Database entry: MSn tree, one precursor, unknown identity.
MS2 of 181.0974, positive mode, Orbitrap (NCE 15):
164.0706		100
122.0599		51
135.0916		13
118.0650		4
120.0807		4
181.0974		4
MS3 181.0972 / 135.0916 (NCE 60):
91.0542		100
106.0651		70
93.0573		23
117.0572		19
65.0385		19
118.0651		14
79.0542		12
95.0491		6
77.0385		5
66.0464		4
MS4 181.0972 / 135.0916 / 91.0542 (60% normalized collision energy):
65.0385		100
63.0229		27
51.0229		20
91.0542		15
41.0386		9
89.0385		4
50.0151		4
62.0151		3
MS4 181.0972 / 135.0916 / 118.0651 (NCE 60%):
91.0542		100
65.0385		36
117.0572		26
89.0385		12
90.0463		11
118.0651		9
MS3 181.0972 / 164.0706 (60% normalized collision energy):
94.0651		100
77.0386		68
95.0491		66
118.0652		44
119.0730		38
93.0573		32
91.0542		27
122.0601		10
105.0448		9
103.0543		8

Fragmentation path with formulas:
C9H13N2O2+, minus CH2O2 gives C8H11N2+, minus CH4N2 gives C7H7+
C9H13N2O2+, minus CH2O2 gives C8H11N2+, minus H3N gives C8H8N+
C9H13N2O2+, minus H3N gives C9H10NO2+
{"adduct": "[M+H]+", "formula": "C9H12N2O2", "smiles": "Nc1ccc(CC(N)C(=O)O)cc1", "name": "4-Amino-L-Phenylalanine", "main_genus": "Vigna"}
